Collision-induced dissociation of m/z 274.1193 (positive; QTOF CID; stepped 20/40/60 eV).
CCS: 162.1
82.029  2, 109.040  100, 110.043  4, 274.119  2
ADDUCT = [M+H]+
CANDIDATE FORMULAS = C11H16FN3O4 (-1.7 ppm), C14H15N3O3 (+2.5 ppm), C11H22ClF2NS (-3.4 ppm), C14H15F4N (-7.5 ppm); 25 CHNOPSFCl formulas within 10 ppm
FORMULA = C14H15N3O3
SMILES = Cn1cc(C(=O)NCC2COc3ccccc3O2)cn1
